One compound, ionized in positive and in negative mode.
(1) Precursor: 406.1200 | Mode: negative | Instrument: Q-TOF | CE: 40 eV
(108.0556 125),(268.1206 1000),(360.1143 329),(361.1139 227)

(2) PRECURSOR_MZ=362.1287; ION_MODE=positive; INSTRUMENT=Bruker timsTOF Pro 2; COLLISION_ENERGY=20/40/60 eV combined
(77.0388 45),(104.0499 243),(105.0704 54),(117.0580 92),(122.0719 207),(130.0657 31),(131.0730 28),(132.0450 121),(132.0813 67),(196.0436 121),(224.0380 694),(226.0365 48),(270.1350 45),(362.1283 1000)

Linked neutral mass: 361.1218 from 406.1200 as [M+HCOO]-; 361.1214 from 362.1287 as [M+H]+
Composition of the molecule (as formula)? C16H19N5O3S. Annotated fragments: from the [M+H]+ precursor, 224.0380 C10H10NO3S+; 196.0436 C9H10NO2S+; 132.0450 C8H6NO+; 122.0719 C6H8N3+; 104.0499 C7H6N+. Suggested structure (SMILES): O=C(NCc1nnc2n1CCC2)c1cccc(N2CCCS2(=O)=O)c1.
